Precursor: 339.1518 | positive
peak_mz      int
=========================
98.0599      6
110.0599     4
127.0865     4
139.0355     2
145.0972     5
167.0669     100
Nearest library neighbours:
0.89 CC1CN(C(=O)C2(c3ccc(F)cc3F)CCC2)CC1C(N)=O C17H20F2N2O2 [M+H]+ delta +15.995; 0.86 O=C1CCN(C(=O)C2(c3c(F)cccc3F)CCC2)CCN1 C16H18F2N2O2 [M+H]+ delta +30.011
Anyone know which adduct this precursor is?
[M+H]+
Formula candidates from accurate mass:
C18H24FO3P (-0.5 ppm), C17H20F2N2O3 (+1.0 ppm), C12H23F5N2OS (-1.8 ppm), C22H23ClO (+2.3 ppm), C12H24ClFN6S (-3.1 ppm); 28 CHNOPSFCl formulas within 5 ppm
State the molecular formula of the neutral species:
C17H20F2N2O3
Identify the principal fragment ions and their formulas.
167.0669 C10H9F2+, 145.0972 C6H13N2O2+, 127.0865 C6H11N2O+, 110.0599 C6H8NO+, 98.0599 C5H8NO+
Structure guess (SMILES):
NC(=O)C1(O)CCN(C(=O)C2(c3ccc(F)cc3F)CCC2)CC1
Which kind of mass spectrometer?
Orbitrap ID-X
Which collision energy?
30% (normalized)
